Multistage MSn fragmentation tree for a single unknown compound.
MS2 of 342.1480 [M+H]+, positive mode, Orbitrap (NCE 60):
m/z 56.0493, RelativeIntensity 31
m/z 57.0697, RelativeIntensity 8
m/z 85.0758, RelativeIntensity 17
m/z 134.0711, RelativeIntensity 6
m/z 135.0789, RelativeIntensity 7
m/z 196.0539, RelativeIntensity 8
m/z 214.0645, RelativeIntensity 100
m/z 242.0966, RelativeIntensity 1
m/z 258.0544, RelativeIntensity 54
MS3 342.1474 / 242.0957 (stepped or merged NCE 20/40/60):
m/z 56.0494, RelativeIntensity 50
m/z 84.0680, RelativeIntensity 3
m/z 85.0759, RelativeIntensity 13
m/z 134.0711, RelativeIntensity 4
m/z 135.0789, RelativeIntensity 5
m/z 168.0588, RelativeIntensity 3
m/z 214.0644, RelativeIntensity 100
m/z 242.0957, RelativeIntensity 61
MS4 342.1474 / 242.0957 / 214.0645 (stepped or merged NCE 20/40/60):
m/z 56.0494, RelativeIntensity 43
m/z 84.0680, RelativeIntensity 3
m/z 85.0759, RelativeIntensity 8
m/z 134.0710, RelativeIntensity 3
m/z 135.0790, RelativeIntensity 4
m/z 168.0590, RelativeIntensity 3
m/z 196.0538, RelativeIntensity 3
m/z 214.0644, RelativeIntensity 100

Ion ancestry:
C15H24N3O4S+, minus C5H8O2 gives C10H16N3O2S+, minus C2H4 gives C8H12N3O2S+
{"formula": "C15H23N3O4S", "smiles": "CCOC(=O)c1csc(N2CCN(C(=O)OC(C)(C)C)CC2)n1"}
